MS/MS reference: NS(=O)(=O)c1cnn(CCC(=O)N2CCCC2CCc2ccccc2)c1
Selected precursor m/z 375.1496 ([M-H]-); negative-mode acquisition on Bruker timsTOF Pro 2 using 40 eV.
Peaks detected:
strong (>30%): 77.966 [NO2S-] 146.003 [C3H4N3O2S-]
medium (5-30%): 118.993
Ion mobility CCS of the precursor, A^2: 186.9
